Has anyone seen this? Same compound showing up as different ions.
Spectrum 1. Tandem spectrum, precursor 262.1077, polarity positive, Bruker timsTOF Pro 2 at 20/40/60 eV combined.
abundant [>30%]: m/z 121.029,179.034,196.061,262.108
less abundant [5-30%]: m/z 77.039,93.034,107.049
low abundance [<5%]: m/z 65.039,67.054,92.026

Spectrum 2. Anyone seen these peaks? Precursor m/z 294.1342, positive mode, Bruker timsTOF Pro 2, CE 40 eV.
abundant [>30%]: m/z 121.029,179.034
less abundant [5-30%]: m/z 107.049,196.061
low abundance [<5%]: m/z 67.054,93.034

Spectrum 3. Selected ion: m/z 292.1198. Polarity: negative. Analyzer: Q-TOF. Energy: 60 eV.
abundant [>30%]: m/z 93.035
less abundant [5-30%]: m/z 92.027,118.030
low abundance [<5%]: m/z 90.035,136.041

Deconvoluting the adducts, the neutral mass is 293.1266 from 262.1077 as [M+H-CH3OH]+; 293.1269 from 294.1342 as [M+H]+; 293.1271 from 292.1198 as [M-H]-.
- Neutral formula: C15H19NO5
- Fragment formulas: from the [M+H-CH3OH]+ precursor, 196.061 C9H10NO4+; 179.034 C9H7O4+; 121.029 C7H5O2+; 107.049 C7H7O+; 93.034 C6H5O+
- Resolved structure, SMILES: COC1CCCC1NC(=O)c1ccc(OCC(=O)O)cc1
